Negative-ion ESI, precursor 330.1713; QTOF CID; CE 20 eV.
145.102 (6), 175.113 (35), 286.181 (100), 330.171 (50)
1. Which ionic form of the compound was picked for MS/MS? [M-H]-
2. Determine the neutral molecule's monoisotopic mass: 331.1784
3. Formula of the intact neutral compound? C19H25NO4
4. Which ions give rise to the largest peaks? 286.181 C18H24NO2-, 175.113 C12H15O-, 145.102 C11H13-
5. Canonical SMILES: Cc1ccccc1C1(C(=O)N2CCCC2CC(=O)O)CCOCC1
